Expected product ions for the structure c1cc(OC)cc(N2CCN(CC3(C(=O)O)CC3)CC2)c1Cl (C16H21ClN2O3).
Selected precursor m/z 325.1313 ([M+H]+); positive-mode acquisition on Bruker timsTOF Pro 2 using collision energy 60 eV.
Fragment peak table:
Big peaks [above 30% of base peak]: m/z 141.0106 [C7H6ClO+], 148.0745 [C9H10NO+], 168.0214 [C8H7ClNO+], 169.0284, 184.0527 [C9H11ClNO+]
Mid-size peaks [5-30%]: m/z 77.0390 [C6H5+], 106.0656 [C7H8N+], 125.9870 [C6H3ClO+], 134.0602 [C8H8NO+], 149.0835, 160.0750 [C10H10NO+], 163.0862 [C9H11N2O+], 170.0359 [C8H9ClNO+], 189.1024 [C11H13N2O+], 196.0531 [C10H11ClNO+], 209.0478 [C10H10ClN2O+], 224.0714
CCS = 177.9
